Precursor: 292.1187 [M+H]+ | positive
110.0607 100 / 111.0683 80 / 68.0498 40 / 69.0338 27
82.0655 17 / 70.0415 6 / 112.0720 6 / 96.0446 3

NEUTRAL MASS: 291.1107
CANDIDATE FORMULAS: C10H20F3NO3S (-0.6 ppm), C6H19F2N7S2 (+1.0 ppm), C15H17NO5 (+2.6 ppm), C9H19F2NO7 (-5.3 ppm), C7H20Cl2FN7 (-9.3 ppm); 29 CHNOPSFCl formulas within 10 ppm
FORMULA: C15H17NO5
PRECURSOR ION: C15H18NO5+
NAME: methyl 4-[(4,5-dimethyl-1,3-oxazol-2-yl)methoxy]-3-methoxybenzoate
SMILES: COC(=O)c1ccc(OCc2nc(C)c(C)o2)c(OC)c1
INSTRUMENT: Bruker timsTOF Pro 2
COLLISION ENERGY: 60 eV
CCS: 167.3
